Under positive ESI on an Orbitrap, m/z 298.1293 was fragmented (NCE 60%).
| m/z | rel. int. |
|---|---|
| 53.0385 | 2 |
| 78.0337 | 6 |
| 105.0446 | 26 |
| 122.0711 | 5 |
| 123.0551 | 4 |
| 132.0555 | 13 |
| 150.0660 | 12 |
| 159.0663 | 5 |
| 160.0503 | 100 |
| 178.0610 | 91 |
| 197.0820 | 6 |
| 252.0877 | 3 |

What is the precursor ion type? [M+H]+
Elemental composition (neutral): C15H15N5O2
Translate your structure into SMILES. CCOc1ncccc1NC(=O)c1cnn2ccc(C)nc12
